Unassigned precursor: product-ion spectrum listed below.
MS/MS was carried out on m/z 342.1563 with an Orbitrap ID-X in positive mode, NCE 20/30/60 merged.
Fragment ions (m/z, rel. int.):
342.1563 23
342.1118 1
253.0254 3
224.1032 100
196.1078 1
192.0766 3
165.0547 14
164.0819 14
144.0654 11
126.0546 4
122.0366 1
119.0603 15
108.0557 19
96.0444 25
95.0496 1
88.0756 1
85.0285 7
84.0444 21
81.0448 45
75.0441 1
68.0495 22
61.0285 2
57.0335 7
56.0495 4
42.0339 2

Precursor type [M+H]+; M(neutral) = 342.1563 - 1.0073 = 341.1490 Da.
Exam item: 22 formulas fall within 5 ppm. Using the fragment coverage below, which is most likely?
C17H19N5O3 +0.7 ppm, 99%
C14H20FN5O4 -2.7 ppm, 99%
C15H24N3O4P -4.2 ppm, 99%
Rather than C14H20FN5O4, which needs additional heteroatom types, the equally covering C17H19N5O3 is selected (+0.7 ppm, RDBE 11).
Explained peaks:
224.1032 C10H14N3O3+, loss of C7H6N2
119.0603 C7H7N2+, loss of C10H13N3O3
108.0557 C5H6N3+, loss of C12H14N2O3
96.0444 C5H6NO+, loss of C12H14N4O2
84.0444 C4H6NO+, loss of C13H14N4O2
81.0448 C4H5N2+, loss of C13H15N3O3
68.0495 C4H6N+, loss of C13H14N4O3
The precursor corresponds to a C17H19N5O3 species with structure COC(=O)C(C)(Cn1cnc2ccccc21)NC(=O)Cn1cccn1.
